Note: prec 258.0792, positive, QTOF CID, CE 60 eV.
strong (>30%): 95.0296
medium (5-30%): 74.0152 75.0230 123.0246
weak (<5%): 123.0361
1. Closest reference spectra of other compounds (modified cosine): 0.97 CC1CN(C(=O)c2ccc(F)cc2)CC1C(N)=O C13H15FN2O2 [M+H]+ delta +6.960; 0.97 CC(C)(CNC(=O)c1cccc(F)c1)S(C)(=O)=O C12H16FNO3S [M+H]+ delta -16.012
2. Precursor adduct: [M+H]+
3. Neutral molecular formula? C12H8FN5O
4. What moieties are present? amide, benzene ring, pyrimidine, aryl fluoride
5. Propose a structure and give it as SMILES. O=C(Nc1ccnc2ncnn12)c1ccc(F)cc1
